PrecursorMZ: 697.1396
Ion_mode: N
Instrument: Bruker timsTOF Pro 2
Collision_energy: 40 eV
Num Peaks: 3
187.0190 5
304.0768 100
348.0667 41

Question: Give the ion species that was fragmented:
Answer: [2M-H]-
Question: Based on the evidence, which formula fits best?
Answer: C15H15N3O5S
Question: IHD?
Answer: 10
Question: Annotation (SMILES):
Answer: Cn1cc(S(=O)(=O)N2CC(C(=O)O)c3ccccc32)cc1C(N)=O
